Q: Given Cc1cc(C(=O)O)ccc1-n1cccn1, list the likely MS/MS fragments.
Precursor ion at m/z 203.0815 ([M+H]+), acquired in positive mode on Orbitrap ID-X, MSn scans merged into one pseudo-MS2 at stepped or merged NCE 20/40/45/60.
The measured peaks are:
**+++ (>30%)** 117.0572 / 203.0815 [C11H11N2O2+]
**++ (5-30%)** 65.0384 / 79.0540 [C6H7+] / 89.0385 [C7H5+] / 90.0463 [C7H6+] / 91.0541 [C7H7+] / 95.0490 [C6H7O+] / 107.0490 [C7H7O+] / 130.0650 / 132.0807 / 159.0916 [C10H11N2+]
**+ (<5%)** 63.0228 / 105.0697 / 157.0760 [C10H9N2+] / 158.0838 [C10H10N2+]
